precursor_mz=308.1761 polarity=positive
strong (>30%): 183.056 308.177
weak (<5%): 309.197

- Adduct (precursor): [M+H-H2O]+
- Mass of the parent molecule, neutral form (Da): 325.1790
- Candidate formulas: C19H23N3O2 (+1.1 ppm), C12H28FN5S2 (+7.3 ppm), C7H20F5N9 (+9.9 ppm); 28 CHNOPSFCl formulas within 10 ppm
- Composition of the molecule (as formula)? C19H23N3O2
- Annotated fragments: 183.056 C11H7N2O+
- Structure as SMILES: c1cccc(-c2ncc(C(=O)N3CC(C)(C)OC(C)(C)C3)cn2)c1
- Instrument: Bruker timsTOF Pro 2
- CE: 20 eV
- CCS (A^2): 179.3
